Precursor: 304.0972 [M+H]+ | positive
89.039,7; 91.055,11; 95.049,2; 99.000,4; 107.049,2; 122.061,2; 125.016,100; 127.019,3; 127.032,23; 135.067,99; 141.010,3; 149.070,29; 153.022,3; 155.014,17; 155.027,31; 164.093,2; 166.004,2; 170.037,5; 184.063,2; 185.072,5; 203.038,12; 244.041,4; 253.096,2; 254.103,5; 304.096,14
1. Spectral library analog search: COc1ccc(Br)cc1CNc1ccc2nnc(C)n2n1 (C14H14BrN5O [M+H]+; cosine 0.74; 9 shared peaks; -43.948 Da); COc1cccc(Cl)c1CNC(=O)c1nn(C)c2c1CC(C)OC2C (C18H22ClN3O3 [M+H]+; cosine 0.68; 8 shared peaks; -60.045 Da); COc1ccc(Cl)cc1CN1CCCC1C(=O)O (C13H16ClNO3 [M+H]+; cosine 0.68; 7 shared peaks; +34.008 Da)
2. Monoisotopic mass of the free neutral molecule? 303.0887
3. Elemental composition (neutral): C14H14ClN5O
4. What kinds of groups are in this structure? methoxy; benzene ring; aryl chloride
5. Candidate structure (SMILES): N(Cc1c(Cl)cccc1OC)c1ccc2nc(C)nn2n1
6. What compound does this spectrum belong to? N-[(2-chloro-6-methoxyphenyl)methyl]-2-methyl-[1,2,4]triazolo[1,5-b]pyridazin-6-amine
7. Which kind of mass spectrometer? Bruker timsTOF Pro 2
8. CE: 40 eV
